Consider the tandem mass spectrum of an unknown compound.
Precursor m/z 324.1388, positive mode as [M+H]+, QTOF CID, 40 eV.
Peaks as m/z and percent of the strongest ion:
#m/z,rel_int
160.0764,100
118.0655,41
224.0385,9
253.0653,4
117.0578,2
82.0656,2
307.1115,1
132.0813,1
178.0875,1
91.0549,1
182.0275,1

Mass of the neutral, [M+H]+ basis: 324.1388 - 1.0073 = 323.1315 Da
Filtering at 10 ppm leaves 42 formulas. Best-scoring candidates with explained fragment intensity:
C15H19ClFN5 +0.7 ppm, 99%
C10H16F3N7O2 -0.7 ppm, 99%
C13H15F2N7O +2.8 ppm, 99%
C15H21N3O3S +3.6 ppm, 100%
C9H22N7O2PS +6.8 ppm, 100%
Fragment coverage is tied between C15H21N3O3S and C9H22N7O2PS; the assignment is C15H21N3O3S (+3.6 ppm, RDBE 7).
Annotated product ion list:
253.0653 C11H13N2O3S+, loss of C4H9N
224.0385 C10H10NO3S+, loss of C5H12N2
160.0764 C10H10NO+, loss of C5H12N2O2S
118.0655 C8H8N+, loss of C7H14N2O3S
Cleavage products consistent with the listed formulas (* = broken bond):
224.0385 *S(=O)(=O)c1ccc2c(c1)N(C(C)=O)CC2
160.0764 *c1ccc2c(c1)N(C(C)=O)CC2
118.0655 *c1ccc2c(c1)N(*)CC2
The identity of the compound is CC(=O)N1CCc2ccc(S(=O)(=O)N3CCCC(N)C3)cc21, formula C15H21N3O3S.
